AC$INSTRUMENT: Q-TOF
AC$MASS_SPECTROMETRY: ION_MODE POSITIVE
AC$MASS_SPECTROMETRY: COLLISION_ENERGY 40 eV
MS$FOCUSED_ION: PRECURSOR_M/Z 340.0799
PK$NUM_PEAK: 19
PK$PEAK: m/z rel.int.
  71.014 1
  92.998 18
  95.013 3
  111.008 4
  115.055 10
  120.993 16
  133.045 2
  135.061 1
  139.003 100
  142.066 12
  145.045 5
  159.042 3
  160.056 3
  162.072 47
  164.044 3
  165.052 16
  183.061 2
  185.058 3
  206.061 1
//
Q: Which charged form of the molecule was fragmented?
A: [M+H]+
Q: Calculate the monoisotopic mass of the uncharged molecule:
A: 339.0718
Q: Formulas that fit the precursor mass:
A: C10H18Cl2F3N3O2 (-0.6 ppm), C16H12F3NO4 (+2.3 ppm), C9H15F2N7OS2 (-6.3 ppm), C9H9F4N7O3 (+6.9 ppm); 92 CHNOPSFCl formulas within 10 ppm
Q: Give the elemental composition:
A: C16H12F3NO4
Q: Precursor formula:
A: C16H13F3NO4+
Q: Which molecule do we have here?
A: 5-({2-[2-(trifluoromethyl)phenyl]cyclopropyl}carbamoyl)furan-3-carboxylic acid
Q: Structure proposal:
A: O=C(O)c1coc(C(=O)NC2CC2c2ccccc2C(F)(F)F)c1
